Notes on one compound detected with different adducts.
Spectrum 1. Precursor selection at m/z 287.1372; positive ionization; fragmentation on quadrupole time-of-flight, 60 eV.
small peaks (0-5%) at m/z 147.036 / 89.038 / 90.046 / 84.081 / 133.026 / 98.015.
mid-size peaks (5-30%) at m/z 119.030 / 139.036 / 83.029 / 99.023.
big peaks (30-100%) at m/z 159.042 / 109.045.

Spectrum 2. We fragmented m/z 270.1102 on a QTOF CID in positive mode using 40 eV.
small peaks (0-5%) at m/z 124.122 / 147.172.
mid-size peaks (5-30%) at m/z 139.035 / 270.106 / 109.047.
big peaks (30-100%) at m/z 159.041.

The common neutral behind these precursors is 286.1299 from 287.1372 as [M+H]+, 286.1295 from 270.1102 as [M+H-NH3]+.
Top-ranked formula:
C14H17F3N2O
Q: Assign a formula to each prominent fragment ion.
from the [M+H-NH3]+ precursor, 159.041 C8H6F3+; 139.035 C8H5F2+
Resolved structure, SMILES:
NC(=O)C1CCCN(Cc2cccc(C(F)(F)F)c2)C1
